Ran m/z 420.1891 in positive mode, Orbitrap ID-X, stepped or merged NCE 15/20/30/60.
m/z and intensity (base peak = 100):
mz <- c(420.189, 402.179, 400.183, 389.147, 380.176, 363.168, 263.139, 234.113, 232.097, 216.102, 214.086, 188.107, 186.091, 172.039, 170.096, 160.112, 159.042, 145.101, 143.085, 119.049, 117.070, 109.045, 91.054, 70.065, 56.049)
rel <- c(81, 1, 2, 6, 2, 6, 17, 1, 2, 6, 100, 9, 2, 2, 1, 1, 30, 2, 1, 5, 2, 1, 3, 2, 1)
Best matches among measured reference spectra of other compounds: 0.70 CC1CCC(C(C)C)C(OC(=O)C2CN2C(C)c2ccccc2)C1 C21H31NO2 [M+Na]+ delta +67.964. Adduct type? [M+H]+. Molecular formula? C22H24F3N3O2. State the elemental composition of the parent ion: C22H25F3N3O2+. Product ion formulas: 389.147 C21H20F3N2O2+, 363.168 C20H22F3N2O+, 216.102 C13H14NO2+, 214.086 C13H12NO2+, 188.107 C12H14NO+, 159.042 C8H6F3+, 119.049 C8H7O+. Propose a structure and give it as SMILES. CNC(=O)N1CCCC(c2cccc(C(=O)NCc3ccc(C(F)(F)F)cc3)c2)C1. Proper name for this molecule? N-METHYL-3-[3-({[4-(TRIFLUOROMETHYL)PHENYL]METHYL}CARBAMOYL)PHENYL]PIPERIDINE-1-CARBOXAMIDE.
